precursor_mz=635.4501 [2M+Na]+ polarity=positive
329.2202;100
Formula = C18H30N2O2
Fragments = 329.2202 C18H30N2NaO2+
Instrument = Bruker timsTOF Pro 2
Collision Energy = 40 eV
Ccs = 266.4
